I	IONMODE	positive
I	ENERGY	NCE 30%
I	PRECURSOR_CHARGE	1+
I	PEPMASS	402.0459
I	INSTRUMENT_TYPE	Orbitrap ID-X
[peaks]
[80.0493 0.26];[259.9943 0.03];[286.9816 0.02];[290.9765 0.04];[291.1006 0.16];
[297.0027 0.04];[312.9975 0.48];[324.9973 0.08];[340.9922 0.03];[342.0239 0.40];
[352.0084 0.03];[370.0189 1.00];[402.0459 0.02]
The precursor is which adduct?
[M+H]+
What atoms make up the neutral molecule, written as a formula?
C18H16BrN3O3
Canonical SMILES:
COC(=O)CCC1N=C(c2ccccn2)c2cc(Br)ccc2NC1=O
